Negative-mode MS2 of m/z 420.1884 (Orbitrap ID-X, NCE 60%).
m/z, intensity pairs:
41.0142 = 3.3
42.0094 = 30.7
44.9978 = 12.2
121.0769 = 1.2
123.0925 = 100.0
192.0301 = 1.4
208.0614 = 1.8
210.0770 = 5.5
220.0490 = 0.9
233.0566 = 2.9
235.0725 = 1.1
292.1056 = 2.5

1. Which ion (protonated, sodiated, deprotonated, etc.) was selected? [M+HCOO]-
2. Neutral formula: C18H25N5O4
3. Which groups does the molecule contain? amide, methoxy, benzene ring
4. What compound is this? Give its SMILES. COc1cc(C(=O)NCc2nnnn2C2CCCCC2)cc(OC)c1OC
